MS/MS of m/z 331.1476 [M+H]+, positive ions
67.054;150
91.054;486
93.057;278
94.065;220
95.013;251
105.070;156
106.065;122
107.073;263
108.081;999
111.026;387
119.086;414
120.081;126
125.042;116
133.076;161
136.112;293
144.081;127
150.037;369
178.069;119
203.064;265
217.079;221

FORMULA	C18H22N2O2S
FRAGMENTS	217.079 C12H13N2S+, 203.064 C11H11N2S+, 150.037 C8H8NS+, 108.081 C7H10N+, 107.073 C7H9N+, 95.013 C5H3O2+, 93.057 C6H7N+, 91.054 C7H7+
RDBE	9
CLASS	Benzenoids > Benzene and substituted derivatives > Aniline and substituted anilines
SMILES	CCCC1CC(C)(c2csc(Nc3ccc(C)cc3)n2)OC1=O
INSTRUMENT	Orbitrap ID-X
COLLISION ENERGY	NCE 60%
